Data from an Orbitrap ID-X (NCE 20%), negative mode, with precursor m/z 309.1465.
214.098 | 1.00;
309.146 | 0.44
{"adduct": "[M-H]-", "neutral_mass": "310.1542", "formula": "C16H18N6O", "precursor_ion": "C16H17N6O-", "rdbe": "11", "groups": "amide, benzene ring, pyrazole", "smiles": "Cc1ccc(-c2cc(C(=O)N(C)Cc3n[nH]c(C)n3)[nH]n2)cc1"}
